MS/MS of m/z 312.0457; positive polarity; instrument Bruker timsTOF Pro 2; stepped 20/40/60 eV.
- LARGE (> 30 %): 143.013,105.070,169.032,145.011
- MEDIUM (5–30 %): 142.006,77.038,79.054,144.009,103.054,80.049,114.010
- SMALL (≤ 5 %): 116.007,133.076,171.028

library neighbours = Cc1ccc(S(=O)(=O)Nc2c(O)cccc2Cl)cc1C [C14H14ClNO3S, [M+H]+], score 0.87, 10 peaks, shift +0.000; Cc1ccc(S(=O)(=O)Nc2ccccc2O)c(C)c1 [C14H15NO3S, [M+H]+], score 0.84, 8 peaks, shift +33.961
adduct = [M+H]+
candidate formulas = C14H14ClNO3S (+0.4 ppm), C10H12F3N3OS2 (+3.3 ppm), C20H9NOS (-6.6 ppm), C18H5F4N (+8.4 ppm), C11H13F3NO2PS (+8.8 ppm); 73 CHNOPSFCl formulas within 10 ppm
formula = C14H14ClNO3S
fragments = 169.032 C8H9O2S+; 142.006 C6H5ClNO+; 105.070 C8H9+
diagnostic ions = 77.038 = phenyl
smiles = c1cc(Cl)cc(NS(=O)(=O)c2ccc(C)c(C)c2)c1O
